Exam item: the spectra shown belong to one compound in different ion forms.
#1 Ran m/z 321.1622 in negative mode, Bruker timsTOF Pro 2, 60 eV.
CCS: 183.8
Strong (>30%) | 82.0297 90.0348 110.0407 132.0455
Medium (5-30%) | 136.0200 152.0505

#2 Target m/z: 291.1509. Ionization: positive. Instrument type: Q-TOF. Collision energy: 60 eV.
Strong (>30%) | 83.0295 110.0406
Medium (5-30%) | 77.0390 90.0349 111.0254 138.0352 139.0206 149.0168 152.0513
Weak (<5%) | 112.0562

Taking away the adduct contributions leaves 322.1695 from 321.1622 as [M-H]-, 322.1698 from 291.1509 as [M+H-CH3OH]+.
Empirical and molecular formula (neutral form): C17H23FN2O3. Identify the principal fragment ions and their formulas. from the [M+H-CH3OH]+ precursor, 152.0513 C8H7FNO+; 149.0168 C7H2FN2O+; 138.0352 C7H5FNO+; 110.0406 C6H5FN+; 77.0390 C6H5+. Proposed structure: COC1(C)CC(NC(=O)c2cc(NC(C)=O)ccc2F)C1(C)C.
